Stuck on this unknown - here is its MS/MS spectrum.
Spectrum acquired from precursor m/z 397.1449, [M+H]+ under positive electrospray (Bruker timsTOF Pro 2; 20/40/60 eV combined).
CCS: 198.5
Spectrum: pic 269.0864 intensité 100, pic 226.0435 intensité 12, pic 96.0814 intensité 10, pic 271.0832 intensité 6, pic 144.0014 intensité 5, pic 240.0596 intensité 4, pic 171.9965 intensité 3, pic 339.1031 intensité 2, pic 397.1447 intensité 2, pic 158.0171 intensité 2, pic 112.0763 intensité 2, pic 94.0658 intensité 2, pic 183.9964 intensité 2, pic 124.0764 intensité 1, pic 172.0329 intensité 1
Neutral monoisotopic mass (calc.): 396.1364. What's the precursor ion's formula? C18H23ClFN4O3+. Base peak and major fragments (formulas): 269.0864 C13H15ClFN2O+, 240.0596 C12H12ClFNO+, 226.0435 C11H10ClFNO+, 144.0014 C6H4ClFN+, 96.0814 C6H10N+. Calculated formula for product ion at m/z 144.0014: C6H4ClFN+. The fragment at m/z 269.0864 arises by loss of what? C5H8N2O2. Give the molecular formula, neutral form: C18H22ClFN4O3. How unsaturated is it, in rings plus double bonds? 9. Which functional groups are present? amide, methoxy, tertiary amine, benzene ring, piperidine, aryl fluoride, aryl chloride. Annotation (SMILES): COC(C)c1noc(CN2CCC(C(=O)Nc3ccc(F)c(Cl)c3)CC2)n1.
